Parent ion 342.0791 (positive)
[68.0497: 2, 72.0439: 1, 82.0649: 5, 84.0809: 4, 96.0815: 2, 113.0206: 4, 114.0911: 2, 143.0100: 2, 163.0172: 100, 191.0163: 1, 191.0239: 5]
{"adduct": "[M+H]+", "candidate_formulas": "C13H15F4NO3S (+2.8 ppm), C11H20NO7PS (+5.9 ppm), C10H19F4NO3S2 (-7.1 ppm), C12H13FN5O4P (+8.5 ppm); 93 CHNOPSFCl formulas within 10 ppm", "formula": "C13H15F4NO3S", "fragments": "163.0172 C7H3F4+; 84.0809 C5H10N+; 82.0649 C5H8N+", "rdbe": "5", "name": "{1-[4-fluoro-3-(trifluoromethyl)benzenesulfonyl]piperidin-3-yl}methanol", "smiles": "O=S(=O)(c1ccc(F)c(C(F)(F)F)c1)N1CCCC(CO)C1", "instrument": "Bruker timsTOF Pro 2", "collision_energy": "60 eV", "ccs": "166.1"}
